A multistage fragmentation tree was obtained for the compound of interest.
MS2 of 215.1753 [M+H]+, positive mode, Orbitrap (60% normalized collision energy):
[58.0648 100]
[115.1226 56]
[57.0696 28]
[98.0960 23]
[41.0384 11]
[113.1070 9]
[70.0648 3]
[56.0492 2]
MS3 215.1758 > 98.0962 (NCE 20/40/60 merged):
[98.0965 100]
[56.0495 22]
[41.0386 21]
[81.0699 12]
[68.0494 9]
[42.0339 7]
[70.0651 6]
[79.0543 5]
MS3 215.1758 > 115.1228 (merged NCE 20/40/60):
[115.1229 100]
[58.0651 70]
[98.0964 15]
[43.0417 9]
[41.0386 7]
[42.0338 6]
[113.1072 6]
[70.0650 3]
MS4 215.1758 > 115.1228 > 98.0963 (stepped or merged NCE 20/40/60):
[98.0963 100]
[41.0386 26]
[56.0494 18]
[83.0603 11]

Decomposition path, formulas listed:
C11H23N2O2+ -(C5H11NO2)-> C6H12N+
C11H23N2O2+ -(C5H8O2)-> C6H15N2+ -(H3N)-> C6H12N+
FORMULA: C11H22N2O2
SMILES: CC1CN(C(=O)OC(C)(C)C)C(C)CN1
